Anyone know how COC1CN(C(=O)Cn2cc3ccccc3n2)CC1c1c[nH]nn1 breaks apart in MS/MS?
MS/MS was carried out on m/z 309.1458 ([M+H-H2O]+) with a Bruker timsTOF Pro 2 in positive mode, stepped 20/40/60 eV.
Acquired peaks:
[77.040,10] "C6H5+"
[81.046,2] "C4H5N2+"
[110.072,27] "C5H8N3+"
[122.072,10] "C6H8N3+"
[124.051,3] "C5H6N3O+"
[131.061,12] "C8H7N2+"
[144.045,2] "C9H6NO+"
[171.056,33] "C10H7N2O+"
[188.083,3] "C10H10N3O+"
[200.083,38] "C11H10N3O+"
[212.083,3] "C12H10N3O+"
[226.098,2] "C13H12N3O+"
[309.147,100] "C16H17N6O+"
Ion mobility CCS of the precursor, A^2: 177.3
